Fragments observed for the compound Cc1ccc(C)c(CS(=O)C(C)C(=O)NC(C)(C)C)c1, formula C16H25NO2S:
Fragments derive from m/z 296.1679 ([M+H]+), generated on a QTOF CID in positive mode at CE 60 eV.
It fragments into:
**TALL, >30%** 91.055,119.086
**MEDIUM, 5-30%** 77.039,79.055,103.055,104.062,115.055,117.070
CCS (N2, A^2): 166.9
